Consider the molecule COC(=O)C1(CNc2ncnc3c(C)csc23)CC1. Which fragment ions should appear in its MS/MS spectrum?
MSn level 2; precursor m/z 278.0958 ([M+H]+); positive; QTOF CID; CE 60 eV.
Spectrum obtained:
{"mz": [106.0531, 112.0219, 122.0066, 124.0218, 149.0173, 151.0328, 166.0438, 178.0441], "h": [90, 106, 250, 264, 999, 410, 279, 825], "ion": ["", "", "", "", "C7H5N2S+", "C7H7N2S+", "C7H8N3S+", "C8H8N3S+"]}
